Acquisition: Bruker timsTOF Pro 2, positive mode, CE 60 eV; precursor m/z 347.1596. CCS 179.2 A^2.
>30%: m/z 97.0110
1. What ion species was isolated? [M+H]+
2. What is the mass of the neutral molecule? 346.1515
3. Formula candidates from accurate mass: C9H24FN6O5P (-1.9 ppm), C19H23FN2OS (+2.3 ppm), C11H28ClN4O4P (-3.9 ppm), C19H20F2N2O2 (+8.8 ppm); 67 CHNOPSFCl formulas within 10 ppm
4. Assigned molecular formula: C19H23FN2OS
5. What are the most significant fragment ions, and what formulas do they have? 97.0110 C5H5S+
6. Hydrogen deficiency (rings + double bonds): 9
7. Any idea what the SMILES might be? c1ccc(F)c(CC(=O)NCC2CCN(Cc3cccs3)CC2)c1
